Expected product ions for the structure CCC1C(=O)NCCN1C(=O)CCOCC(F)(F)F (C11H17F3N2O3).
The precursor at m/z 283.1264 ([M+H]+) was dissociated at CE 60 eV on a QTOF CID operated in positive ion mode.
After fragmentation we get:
# MAJOR, over 30%
83.010, 98.060, 113.021
# MODERATE, 5 to 30%
70.028, 87.055, 104.031, 134.042
# MINOR, up to 5%
69.034, 71.060, 82.065, 84.080, 99.092, 100.075, 112.076, 127.086, 154.048
CCS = 159.7
